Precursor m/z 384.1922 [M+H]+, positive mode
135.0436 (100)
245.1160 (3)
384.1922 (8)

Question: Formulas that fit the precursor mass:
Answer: C21H25N3O4 (+1.1 ppm), C9H25F4N9OS (+2.7 ppm), C24H24F3N (-3.0 ppm), C19H30FN3S2 (-4.2 ppm), C16H25F4N3O3 (+4.5 ppm); 32 CHNOPSFCl formulas within 5 ppm
Question: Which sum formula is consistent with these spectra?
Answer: C21H25N3O4
Question: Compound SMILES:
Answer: COC(=O)c1ccc(N2CCN(C)CC2)c(NC(=O)c2cccc(OC)c2)c1
Question: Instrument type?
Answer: Orbitrap ID-X
Question: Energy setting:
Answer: NCE 30%
